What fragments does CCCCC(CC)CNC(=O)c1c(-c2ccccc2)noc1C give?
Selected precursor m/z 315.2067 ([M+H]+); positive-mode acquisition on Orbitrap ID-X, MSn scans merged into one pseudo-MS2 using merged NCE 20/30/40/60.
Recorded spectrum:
144.0442 1.000 [C9H6NO+]; 95.0490 0.501 [C6H7O+]; 77.0385 0.463 [C6H5+]; 51.0229 0.423 [C4H3+]; 315.2067 0.356 [C19H27N2O2+]; 186.0549 0.248 [C11H8NO2+]; 116.0493 0.195 [C8H6N+]; 105.0446 0.152; 43.0178 0.108 [C2H3O+]; 89.0385 0.068; 53.0385 0.066 [C4H5+]; 139.0500 0.032 [C6H7N2O2+]
